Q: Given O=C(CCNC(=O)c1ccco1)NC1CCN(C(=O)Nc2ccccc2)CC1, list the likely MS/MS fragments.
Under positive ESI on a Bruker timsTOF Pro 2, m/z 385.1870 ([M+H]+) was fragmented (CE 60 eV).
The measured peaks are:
84.080[18.2] = C5H10N+
95.013[100.0] = C5H3O2+
112.040[16.9] = C5H6NO2+
124.040[7.9] = C6H6NO2+
127.087[13.7] = C6H11N2O+
CCS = 191.2
